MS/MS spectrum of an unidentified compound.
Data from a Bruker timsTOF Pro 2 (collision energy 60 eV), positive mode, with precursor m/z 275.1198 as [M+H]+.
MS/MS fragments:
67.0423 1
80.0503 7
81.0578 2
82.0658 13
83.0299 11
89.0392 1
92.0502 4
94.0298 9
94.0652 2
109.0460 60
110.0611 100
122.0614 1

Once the [M+H]+ adduct is accounted for, M = 275.1198 - 1.0073 = 274.1125 Da.
Formula: C15H15FN2O2, +2.8 ppm, RDBE 9 (one of 24 candidates at 10 ppm).
Fragment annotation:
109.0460 C7H6F+, loss of C8H10N2O2; fluorobenzyl
82.0658 C5H8N+, loss of C10H8FNO2
Rough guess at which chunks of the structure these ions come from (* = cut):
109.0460 *Cc1ccccc1F
Match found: C15H15FN2O2 / C(Oc1ccc(C)nc1)C(=O)NCc1ccccc1F
